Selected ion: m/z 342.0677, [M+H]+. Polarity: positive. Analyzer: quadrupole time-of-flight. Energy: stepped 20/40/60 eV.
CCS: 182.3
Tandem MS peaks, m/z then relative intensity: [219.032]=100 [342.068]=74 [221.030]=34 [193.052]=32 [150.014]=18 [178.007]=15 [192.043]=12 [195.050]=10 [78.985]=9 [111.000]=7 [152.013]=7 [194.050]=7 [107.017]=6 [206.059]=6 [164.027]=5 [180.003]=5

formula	C14H16ClN3O3S
groups	amide, sulfone, benzene ring, pyrazole, aryl chloride
smiles	c1cc(Cl)ccc1-n1cc(C(=O)NCCS(C)(=O)=O)c(C)n1
name	1-(4-chlorophenyl)-N-(2-methanesulfonylethyl)-3-methyl-1H-pyrazole-4-carboxamide
